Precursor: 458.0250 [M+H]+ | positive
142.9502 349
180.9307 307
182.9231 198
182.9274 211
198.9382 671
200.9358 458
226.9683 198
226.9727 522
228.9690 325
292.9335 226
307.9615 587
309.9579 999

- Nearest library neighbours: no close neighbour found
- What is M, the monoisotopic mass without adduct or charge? 457.0170
- Elemental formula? C16H19BrF3NO4S
- Fragment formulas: 307.9615 C9H11BrNO4S+
- Sum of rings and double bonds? 6
- Structure, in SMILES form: CCOC(=O)c1ccc(S(=O)(=O)NC2CCCC(C(F)(F)F)C2)c(Br)c1
- Which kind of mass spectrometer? Bruker timsTOF Pro 2
- Which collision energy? 20/40/60 eV combined
- Collision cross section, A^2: 207.5
